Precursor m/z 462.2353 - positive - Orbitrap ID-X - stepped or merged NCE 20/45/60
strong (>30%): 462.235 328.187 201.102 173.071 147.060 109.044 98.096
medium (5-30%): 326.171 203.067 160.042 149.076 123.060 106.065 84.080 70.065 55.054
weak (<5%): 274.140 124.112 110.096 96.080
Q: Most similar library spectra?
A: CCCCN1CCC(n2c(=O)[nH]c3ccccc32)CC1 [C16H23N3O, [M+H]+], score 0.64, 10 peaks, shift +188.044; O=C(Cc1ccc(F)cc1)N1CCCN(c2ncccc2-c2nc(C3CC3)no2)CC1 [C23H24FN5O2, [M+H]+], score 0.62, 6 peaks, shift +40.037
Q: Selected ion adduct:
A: [M+H]+
Q: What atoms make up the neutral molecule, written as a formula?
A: C28H29F2N3O
Q: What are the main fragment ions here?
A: 328.187 C21H24F2N+, 203.067 C13H9F2+, 201.102 C12H13N2O+, 173.071 C10H9N2O+, 149.076 C10H10F+, 147.060 C10H8F+, 109.044 C7H6F+, 98.096 C6H12N+
Q: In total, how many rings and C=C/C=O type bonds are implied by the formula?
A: 15
Q: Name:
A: pimozide
Q: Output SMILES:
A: O=c1[nH]c2ccccc2n1C1CCN(CCCC(c2ccc(F)cc2)c2ccc(F)cc2)CC1
